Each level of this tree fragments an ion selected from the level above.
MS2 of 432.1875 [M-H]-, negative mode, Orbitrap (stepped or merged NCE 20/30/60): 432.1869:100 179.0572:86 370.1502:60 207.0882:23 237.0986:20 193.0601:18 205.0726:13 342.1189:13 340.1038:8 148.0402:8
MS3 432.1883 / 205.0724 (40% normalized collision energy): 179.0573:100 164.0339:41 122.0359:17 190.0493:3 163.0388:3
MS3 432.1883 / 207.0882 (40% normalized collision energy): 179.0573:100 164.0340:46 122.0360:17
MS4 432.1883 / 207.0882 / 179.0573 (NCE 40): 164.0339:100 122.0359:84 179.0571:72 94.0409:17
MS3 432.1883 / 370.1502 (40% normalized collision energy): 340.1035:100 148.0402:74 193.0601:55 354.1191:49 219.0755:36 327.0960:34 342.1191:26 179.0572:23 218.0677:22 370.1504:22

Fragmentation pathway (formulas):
C20H26N5O6-, minus C11H17NO4 gives C9H9N4O2-
C20H26N5O6-, minus C11H15NO4 gives C9H11N4O2-, minus C2H4 gives C7H7N4O2-
C20H26N5O6-, minus C2H6O2 gives C18H20N5O4-
formula: C20H27N5O6
smiles: COCCn1c(NC(CO)c2ccc(OC)c(OC)c2)nc2c1c(=O)n(C)c(=O)n2C
name: Sdz mks 492
